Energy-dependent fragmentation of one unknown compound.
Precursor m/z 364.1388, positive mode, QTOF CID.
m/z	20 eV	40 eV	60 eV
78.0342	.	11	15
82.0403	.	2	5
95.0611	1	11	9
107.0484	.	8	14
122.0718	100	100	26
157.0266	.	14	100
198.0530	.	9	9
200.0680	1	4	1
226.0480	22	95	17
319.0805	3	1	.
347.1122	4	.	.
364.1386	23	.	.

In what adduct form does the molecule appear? [M+H]+. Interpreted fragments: 226.0480 C11H7F3NO+, 122.0718 C6H8N3+, 78.0342 C5H4N+. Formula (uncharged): C17H16F3N5O. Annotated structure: Cn1c(C(=O)NC2(c3nnc[nH]3)CCC2)cc2cc(C(F)(F)F)ccc21.
